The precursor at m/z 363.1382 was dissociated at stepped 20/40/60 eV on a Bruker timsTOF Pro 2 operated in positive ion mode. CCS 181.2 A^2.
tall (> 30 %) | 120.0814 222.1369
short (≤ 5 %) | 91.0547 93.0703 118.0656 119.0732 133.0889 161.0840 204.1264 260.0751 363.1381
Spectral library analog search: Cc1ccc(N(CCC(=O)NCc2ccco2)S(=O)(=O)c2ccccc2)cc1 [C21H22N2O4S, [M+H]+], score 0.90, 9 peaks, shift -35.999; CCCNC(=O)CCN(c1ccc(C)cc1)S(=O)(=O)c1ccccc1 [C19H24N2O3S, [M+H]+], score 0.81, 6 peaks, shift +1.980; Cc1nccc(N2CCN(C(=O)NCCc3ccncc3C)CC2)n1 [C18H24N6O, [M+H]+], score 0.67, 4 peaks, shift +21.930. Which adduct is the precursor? [M+H]+. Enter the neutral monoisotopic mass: 362.1300. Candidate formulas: C18H22N2O4S (+2.5 ppm), C10H26N4O6S2 (+4.3 ppm), C17H21F3O5 (-8.8 ppm), C14H24ClN4O3P (+9.6 ppm); 105 CHNOPSFCl formulas within 10 ppm. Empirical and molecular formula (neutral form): C18H22N2O4S. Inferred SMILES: Cc1ccc(N(CCC(=O)NCCO)S(=O)(=O)c2ccccc2)cc1.
